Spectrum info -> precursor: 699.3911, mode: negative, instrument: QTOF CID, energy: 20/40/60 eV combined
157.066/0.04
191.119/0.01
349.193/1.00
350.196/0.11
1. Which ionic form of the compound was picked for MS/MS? [2M-H]-
2. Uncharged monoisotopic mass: 350.1994
3. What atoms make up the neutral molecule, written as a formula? C22H26N2O2
4. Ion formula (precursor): C44H51N4O4-
5. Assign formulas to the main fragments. 349.193 C22H25N2O2-; 157.066 C11H9O-
6. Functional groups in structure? amide; phenol; tertiary amine; benzene ring; piperazine
7. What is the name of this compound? 3-({4-[1-(2-methylphenyl)cyclopropanecarbonyl]piperazin-1-yl}methyl)phenol
8. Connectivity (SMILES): Cc1ccccc1C1(C(=O)N2CCN(Cc3cccc(O)c3)CC2)CC1
